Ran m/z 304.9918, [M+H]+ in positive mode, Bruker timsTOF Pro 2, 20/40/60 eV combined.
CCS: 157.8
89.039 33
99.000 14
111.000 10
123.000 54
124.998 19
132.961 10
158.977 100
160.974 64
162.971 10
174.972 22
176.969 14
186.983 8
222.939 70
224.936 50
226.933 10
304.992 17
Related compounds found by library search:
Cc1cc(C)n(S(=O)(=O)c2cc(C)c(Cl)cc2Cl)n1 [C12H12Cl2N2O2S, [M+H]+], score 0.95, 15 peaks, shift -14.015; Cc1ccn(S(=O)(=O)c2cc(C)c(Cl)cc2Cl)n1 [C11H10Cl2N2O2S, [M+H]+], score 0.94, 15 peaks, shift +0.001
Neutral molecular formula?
C11H10Cl2N2O2S
Note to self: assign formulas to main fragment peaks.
222.939 C7H5Cl2O2S+, 158.977 C7H5Cl2+, 123.000 C7H4Cl+
What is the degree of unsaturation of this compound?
7
Any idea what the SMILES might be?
Cc1ccn(S(=O)(=O)c2ccc(Cl)c(C)c2Cl)n1
What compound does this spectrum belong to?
1-(2,4-dichloro-3-methylbenzenesulfonyl)-3-methyl-1H-pyrazole
